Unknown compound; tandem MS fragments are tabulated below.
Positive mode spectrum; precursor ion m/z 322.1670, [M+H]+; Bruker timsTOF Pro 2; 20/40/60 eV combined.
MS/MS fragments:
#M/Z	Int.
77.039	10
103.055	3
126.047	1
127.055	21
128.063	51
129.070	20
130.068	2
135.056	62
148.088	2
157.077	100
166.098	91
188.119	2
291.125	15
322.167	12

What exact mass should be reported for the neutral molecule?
321.1590
Composition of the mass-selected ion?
C18H20N5O+
Major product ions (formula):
166.098 C8H12N3O+; 157.077 C10H9N2+; 135.056 C7H7N2O+
Note: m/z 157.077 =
C10H9N2+
Mass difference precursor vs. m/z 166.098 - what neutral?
C10H8N2
Which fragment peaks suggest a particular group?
77.039 = phenyl
Which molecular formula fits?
C18H19N5O
Rings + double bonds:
12
What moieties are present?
amide; benzene ring; pyrazole
Candidate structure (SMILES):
[nH]1nc(CN(C)C(=O)c2cc(C3CC3)[nH]n2)cc1-c1ccccc1
